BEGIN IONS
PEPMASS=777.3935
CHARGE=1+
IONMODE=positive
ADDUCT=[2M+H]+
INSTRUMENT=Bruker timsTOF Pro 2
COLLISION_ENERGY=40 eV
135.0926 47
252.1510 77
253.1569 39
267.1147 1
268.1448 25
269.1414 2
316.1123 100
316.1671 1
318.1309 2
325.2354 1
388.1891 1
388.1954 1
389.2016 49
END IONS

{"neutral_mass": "388.1933", "formula": "C20H28N4O2S", "fragments": "252.1510 C16H18N3+; 135.0926 C8H11N2+", "smiles": "CCN(CC)S(=O)(=O)c1ccc2c(c1)CCN2Cc1cc2n(n1)CCCC2"}
